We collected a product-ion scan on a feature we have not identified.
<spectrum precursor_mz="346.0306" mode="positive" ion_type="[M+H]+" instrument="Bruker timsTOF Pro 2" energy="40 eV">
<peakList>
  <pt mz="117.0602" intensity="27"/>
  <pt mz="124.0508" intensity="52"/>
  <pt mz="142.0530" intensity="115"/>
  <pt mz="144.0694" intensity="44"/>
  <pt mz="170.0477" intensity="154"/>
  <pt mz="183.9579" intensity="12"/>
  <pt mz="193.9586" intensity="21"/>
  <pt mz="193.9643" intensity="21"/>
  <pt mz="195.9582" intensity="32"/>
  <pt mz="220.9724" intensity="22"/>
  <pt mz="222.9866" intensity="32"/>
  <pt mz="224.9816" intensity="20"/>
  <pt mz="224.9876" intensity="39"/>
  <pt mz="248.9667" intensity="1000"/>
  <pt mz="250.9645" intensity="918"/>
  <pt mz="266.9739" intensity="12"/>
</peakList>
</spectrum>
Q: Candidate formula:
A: C14H12BrN5O
Q: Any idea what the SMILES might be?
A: N(C(=O)c1cn(-c2ccc(Br)cc2)cn1)c1ccnn1C
